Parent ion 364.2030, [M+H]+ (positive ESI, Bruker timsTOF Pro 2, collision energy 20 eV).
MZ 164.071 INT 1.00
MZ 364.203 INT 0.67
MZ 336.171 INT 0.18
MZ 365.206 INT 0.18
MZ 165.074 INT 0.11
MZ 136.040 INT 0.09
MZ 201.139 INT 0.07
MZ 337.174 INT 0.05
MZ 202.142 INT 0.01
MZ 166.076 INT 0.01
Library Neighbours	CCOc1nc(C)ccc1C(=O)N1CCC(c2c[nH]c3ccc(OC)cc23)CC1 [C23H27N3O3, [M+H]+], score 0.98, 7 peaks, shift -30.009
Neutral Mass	363.1947
Candidate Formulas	C13H27FN7O2P (+2.6 ppm), C22H25N3O2 (+2.9 ppm), C14H26F5N3O2 (+3.3 ppm), C16H27F2N3O4 (-3.4 ppm), C9H27F2N9O2S (-5.3 ppm); 41 CHNOPSFCl formulas within 10 ppm
Formula	C22H25N3O2
Fragments	336.171 C20H22N3O2+, 164.071 C9H10NO2+, 136.040 C7H6NO2+
Smiles	CCOc1nc(C)ccc1C(=O)N1CCC(c2c[nH]c3ccccc23)CC1
